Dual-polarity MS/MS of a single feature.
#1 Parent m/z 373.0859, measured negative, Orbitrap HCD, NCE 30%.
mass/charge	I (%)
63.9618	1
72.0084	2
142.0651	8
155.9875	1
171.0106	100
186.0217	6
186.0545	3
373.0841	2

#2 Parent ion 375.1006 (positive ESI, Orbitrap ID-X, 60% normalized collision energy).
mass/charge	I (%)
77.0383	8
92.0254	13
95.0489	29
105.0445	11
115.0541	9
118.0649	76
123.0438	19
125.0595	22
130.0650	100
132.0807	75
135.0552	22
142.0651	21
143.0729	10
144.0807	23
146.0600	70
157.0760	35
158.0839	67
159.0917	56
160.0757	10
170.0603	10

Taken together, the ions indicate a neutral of 374.0932 from 373.0859 as [M-H]-, 374.0933 from 375.1006 as [M+H]+.
Formula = C18H18N2O5S
Fragments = from the [M+H]+ precursor, 159.0917 C10H11N2+; 158.0839 C10H10N2+; 132.0807 C9H10N+; 130.0650 C9H8N+; 118.0649 C8H8N+
Smiles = COc1ccc(S(=O)(=O)NC(Cc2c[nH]c3ccccc23)C(=O)O)cc1
